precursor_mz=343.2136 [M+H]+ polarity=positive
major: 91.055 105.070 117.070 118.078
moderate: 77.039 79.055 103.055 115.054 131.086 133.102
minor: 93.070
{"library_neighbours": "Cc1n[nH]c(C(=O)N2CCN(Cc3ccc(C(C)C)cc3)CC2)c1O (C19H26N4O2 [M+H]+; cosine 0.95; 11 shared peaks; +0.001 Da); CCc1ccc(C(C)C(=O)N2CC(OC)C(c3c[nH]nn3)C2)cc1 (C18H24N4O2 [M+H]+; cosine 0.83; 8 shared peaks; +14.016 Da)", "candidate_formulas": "C19H26N4O2 (+2.2 ppm), C17H31N2O3P (-2.6 ppm), C9H27FN10OS (-3.2 ppm); 33 CHNOPSFCl formulas within 10 ppm", "formula": "C19H26N4O2", "fragments": "133.102 C10H13+; 131.086 C10H11+; 118.078 C9H10+; 117.070 C9H9+; 105.070 C8H9+; 91.055 C7H7+; 79.055 C6H7+; 77.039 C6H5+", "smiles": "CC(C)c1ccc(CN2CCN(c3cc(=O)n(C)c(=O)[nH]3)CC2)cc1", "name": "3-methyl-6-(4-{[4-(propan-2-yl)phenyl]methyl}piperazin-1-yl)-1,2,3,4-tetrahydropyrimidine-2,4-dione", "instrument": "Bruker timsTOF Pro 2", "collision_energy": "60 eV", "ccs": "197.0"}
